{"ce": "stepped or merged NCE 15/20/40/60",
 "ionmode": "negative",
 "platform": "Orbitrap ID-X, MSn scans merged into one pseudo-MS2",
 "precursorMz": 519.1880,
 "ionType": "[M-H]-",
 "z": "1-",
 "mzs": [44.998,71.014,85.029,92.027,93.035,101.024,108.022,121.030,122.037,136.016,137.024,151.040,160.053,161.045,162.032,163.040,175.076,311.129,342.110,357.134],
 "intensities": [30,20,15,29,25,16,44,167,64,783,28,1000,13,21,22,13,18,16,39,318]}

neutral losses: C6H10O5 (an anhydrohexose) to 357.134
formula: C26H32O11
np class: Shikimates and Phenylpropanoids > Lignans > Furofuranoid lignans
smiles: COc1cc(C2OCC3C(c4ccc(OC5OC(CO)C(O)C(O)C5O)c(OC)c4)OCC23)ccc1O
name: Epipinoresinol-4'-O-|A-D-glucoside
